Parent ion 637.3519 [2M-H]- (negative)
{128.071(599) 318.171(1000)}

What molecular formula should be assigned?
C18H25NO4
Sum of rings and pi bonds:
7
Compound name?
3-methyl-1-{2-[4-(2-methylpropoxy)phenyl]acetyl}pyrrolidine-3-carboxylic acid
Resolved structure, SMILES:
CC(C)COc1ccc(CC(=O)N2CCC(C)(C(=O)O)C2)cc1
Instrument:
Bruker timsTOF Pro 2
CE:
40 eV
Collision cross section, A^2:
245.0
